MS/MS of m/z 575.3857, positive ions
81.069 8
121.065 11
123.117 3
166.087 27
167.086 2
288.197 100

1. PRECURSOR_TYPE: [2M+H]+
2. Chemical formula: C18H25NO2
3. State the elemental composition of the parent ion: C36H51N2O4+
4. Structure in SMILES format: COc1ccc(CC(=O)NC(C)C2CC3CCC2C3)cc1
5. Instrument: Bruker timsTOF Pro 2
6. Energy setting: 20/40/60 eV combined
7. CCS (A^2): 256.8
